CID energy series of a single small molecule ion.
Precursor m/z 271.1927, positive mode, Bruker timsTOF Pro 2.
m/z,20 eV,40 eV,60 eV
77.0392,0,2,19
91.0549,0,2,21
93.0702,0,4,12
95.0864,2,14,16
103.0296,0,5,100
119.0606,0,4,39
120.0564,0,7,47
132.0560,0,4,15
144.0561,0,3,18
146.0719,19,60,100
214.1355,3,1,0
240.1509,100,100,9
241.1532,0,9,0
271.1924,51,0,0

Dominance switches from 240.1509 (C15H18N3+) to 146.0719 (C8H8N3+) across the collision energy range.
Adduct:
[M+H]+
Annotate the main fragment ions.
240.1509 C15H18N3+, 146.0719 C8H8N3+, 144.0561 C8H6N3+, 132.0560 C7H6N3+, 120.0564 C6H6N3+, 119.0606 C7H7N2+, 103.0296 C6H3N2+, 95.0864 C7H11+
Predicted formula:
C16H22N4
State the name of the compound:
6-{1-methyl-1,4-diazaspiro[5.5]undecan-4-yl}pyridine-3-carbonitrile
Report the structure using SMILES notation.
CN1CCN(c2ccc(C#N)cn2)CC12CCCCC2
